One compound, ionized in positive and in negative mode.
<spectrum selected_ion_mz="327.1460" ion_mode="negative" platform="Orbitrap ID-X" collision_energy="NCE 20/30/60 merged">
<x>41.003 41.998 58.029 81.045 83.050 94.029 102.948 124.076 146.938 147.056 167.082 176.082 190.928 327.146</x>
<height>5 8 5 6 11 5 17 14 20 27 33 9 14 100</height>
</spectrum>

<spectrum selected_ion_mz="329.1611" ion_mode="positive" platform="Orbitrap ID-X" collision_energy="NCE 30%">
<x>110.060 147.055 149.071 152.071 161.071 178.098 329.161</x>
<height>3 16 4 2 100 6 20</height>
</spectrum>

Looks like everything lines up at 328.1533 from 327.1460 as [M-H]-, 328.1538 from 329.1611 as [M+H]+ neutral.
- Which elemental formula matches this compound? C17H20N4O3
- Which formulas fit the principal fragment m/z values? from the [M+H]+ precursor, 178.098 C9H12N3O+; 161.071 C9H9N2O+; 149.071 C8H9N2O+; 147.055 C8H7N2O+
- Connectivity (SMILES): Cc1noc(C)c1CCC(=O)NCc1ccc(-c2ccnn2C)o1
